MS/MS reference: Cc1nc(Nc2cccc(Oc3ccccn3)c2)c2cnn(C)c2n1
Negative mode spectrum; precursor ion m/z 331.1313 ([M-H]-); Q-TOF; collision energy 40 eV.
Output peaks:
79.031 / 5; 94.031 / 20 <C5H4NO->; 210.068 / 27; 221.071 / 8; 234.067 / 82; 236.095 / 4 <C13H10N5->; 237.103 / 5; 252.090 / 22 <C13H10N5O->; 274.074 / 8; 315.100 / 45 <C17H11N6O->; 331.132 / 100 <C18H15N6O->
Ion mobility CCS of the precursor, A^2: 183.7
